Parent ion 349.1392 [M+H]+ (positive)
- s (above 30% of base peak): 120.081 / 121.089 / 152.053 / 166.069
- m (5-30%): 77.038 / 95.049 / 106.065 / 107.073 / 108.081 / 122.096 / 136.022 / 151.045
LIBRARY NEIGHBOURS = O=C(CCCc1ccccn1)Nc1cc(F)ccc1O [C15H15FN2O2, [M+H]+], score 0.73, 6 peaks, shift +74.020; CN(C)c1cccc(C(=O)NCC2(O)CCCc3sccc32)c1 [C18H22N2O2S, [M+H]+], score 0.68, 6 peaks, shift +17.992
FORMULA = C18H24N2OS2
FRAGMENTS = 166.069 C9H12NS+, 152.053 C8H10NS+, 122.096 C8H12N+, 121.089 C8H11N+, 120.081 C8H10N+
DIAGNOSTIC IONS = 77.038 = phenyl
SMILES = CN(C)c1ccc(SCOCSc2ccc(N(C)C)cc2)cc1
INSTRUMENT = Orbitrap ID-X, MSn scans merged into one pseudo-MS2
COLLISION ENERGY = merged NCE 15/20/40/60
